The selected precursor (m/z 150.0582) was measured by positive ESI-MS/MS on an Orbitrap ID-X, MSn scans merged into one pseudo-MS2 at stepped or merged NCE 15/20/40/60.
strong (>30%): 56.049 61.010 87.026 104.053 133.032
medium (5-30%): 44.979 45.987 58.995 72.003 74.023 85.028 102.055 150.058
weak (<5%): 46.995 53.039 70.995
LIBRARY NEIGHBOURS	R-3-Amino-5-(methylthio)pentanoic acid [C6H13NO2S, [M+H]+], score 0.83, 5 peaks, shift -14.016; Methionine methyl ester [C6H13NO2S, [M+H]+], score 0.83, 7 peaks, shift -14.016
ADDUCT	[M+H]+
CANDIDATE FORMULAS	C5H11NO2S (-0.8 ppm), C3H5F2N5 (-2.5 ppm)
FORMULA	C5H11NO2S
PRECURSOR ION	C5H12NO2S+
CLASS	Amino acids, peptides, and analogues
NP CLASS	Amino acids and Peptides / Small peptides / Aminoacids
SMILES	CSCCC(N)C(=O)O
NAME	methionine
